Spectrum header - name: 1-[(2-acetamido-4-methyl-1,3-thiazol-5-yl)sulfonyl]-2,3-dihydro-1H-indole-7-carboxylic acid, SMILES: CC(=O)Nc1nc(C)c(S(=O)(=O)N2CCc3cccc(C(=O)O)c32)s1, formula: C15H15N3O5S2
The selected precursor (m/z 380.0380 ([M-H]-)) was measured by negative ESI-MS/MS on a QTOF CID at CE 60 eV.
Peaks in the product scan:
(162.057 m/z, 11),(155.029 m/z, 2),(118.067 m/z, 64),(116.051 m/z, 30),(83.026 m/z, 100)
CCS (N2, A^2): 178.5
